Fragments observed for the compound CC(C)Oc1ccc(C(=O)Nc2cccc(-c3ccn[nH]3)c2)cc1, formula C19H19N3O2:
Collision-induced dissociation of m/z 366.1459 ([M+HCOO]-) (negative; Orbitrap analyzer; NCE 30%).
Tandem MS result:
44.9976 4
276.0777 5
277.0853 15
320.1404 100
